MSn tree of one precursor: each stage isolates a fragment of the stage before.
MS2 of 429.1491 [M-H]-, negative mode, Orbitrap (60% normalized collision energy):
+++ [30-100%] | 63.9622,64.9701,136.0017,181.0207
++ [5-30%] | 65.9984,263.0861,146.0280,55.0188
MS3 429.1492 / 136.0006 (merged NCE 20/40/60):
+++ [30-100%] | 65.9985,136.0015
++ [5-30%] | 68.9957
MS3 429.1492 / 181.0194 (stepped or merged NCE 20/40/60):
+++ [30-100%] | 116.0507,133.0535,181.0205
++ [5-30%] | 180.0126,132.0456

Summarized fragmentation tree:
C22H25N2O5S-, minus C14H18NO3 gives C8H7NO2S-
{"formula": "C22H26N2O5S", "smiles": "C1CCCC1NS(=O)(=O)c1ccc2c(c1)CCN2C(=O)c1ccc(OC)cc1OC"}
